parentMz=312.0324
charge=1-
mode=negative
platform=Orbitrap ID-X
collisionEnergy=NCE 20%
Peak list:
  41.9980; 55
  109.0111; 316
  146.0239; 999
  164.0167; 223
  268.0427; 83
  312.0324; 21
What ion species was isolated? [M-H]-
What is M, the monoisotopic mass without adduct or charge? 313.0409
What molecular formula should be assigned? C16H11NO4S
Key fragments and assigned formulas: 164.0167 C8H6NOS-; 146.0239 C8H4NO2-; 109.0111 C6H5S-
Peaks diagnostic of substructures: 41.9980 = cyanate
Structure, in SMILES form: O=C(O)c1ccccc1SCN1C(=O)c2ccccc2C1=O
